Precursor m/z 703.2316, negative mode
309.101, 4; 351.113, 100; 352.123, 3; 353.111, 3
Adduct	[2M-H]-
Neutral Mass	352.1190
Formula	C17H21ClN2O4
Smiles	CC(=O)N(CC(=O)O)C1CCCN(C(=O)c2cccc(Cl)c2)CC1
Name	2-{N-[1-(3-chlorobenzoyl)azepan-4-yl]acetamido}acetic acid
Instrument	Bruker timsTOF Pro 2
Collision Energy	20 eV
Ccs	254.0
